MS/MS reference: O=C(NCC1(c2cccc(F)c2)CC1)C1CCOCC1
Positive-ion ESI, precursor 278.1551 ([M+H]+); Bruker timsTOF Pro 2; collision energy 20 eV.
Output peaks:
(85.0657 : 44) [C5H9O+], (109.0464 : 3) [C7H6F+], (113.0604 : 29) [C6H9O2+], (121.0454 : 4) [C8H6F+], (130.0871 : 19) [C6H12NO2+], (149.0766 : 60) [C10H10F+], (166.1032 : 100) [C10H13FN+], (278.1553 : 67) [C16H21FNO2+]
